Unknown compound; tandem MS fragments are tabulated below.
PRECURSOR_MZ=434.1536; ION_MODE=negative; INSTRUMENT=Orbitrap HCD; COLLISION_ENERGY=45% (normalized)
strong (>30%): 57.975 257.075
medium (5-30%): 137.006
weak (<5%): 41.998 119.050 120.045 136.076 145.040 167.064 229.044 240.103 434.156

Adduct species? [M-H]-. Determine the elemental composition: C24H25N3O3S. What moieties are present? amide; methoxy; benzene ring; thiazole. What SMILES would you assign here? COc1ccccc1CCNC(=O)C1CCCc2sc(NC(=O)c3ccccc3)nc21.
